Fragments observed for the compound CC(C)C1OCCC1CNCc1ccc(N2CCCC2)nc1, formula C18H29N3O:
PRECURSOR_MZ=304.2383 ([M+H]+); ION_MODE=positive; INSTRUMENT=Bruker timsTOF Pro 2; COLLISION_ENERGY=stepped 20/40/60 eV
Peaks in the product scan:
'78.034','3.7' <C5H4N+>
'92.050','3.0' <C6H6N+>
'94.066','4.2' <C6H8N+>
'106.066','6.6' <C7H8N+>
'107.061','13.3' <C6H7N2+>
'119.062','2.5' <C7H7N2+>
'121.077','5.7' <C7H9N2+>
'133.077','13.5' <C8H9N2+>
'146.097','2.0' <C10H12N+>
'147.093','10.3' <C9H11N2+>
'149.108','16.5' <C9H13N2+>
'161.108','100.0' <C10H13N2+>
'163.124','80.0' <C10H15N2+>
'176.119','3.2' <C10H14N3+>
'304.239','80.5' <C18H30N3O+>
CCS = 183.3
